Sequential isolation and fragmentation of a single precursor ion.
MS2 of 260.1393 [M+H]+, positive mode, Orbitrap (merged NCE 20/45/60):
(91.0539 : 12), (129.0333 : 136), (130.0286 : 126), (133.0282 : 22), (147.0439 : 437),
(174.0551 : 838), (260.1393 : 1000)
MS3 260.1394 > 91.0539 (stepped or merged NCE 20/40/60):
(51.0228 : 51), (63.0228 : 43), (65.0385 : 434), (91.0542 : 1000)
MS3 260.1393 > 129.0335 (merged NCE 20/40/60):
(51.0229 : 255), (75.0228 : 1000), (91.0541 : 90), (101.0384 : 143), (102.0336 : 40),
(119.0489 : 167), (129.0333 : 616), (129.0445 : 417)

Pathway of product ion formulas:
C14H18N3O2+ -(C7H11N3O2)-> C7H7+
C14H18N3O2+ -(C5H13N3O)-> C9H5O+
- Formula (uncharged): C14H17N3O2
- Structure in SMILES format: c12ccccc1C(=O)N(CCN1CCNCC1)C2=O
